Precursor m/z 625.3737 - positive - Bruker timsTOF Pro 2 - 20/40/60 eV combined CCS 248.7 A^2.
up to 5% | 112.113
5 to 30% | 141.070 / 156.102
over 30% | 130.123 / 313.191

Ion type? [2M+H]+. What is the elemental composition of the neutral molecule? C19H24N2O2. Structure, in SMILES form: c1cc2ccccc2cc1CNC(=O)N1CCC(C)(CO)CC1. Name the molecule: 4-(hydroxymethyl)-4-methyl-N-[(naphthalen-2-yl)methyl]piperidine-1-carboxamide.
